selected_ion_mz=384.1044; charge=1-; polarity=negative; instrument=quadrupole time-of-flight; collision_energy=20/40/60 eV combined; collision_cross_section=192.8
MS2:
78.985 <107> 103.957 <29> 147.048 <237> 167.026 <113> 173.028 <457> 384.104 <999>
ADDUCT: [M-H]-
FORMULA: C18H24ClNO4S
SMILES: CC1C(c2cccc(Cl)c2)OCCN1C(=O)CS(=O)(=O)C1CCCC1
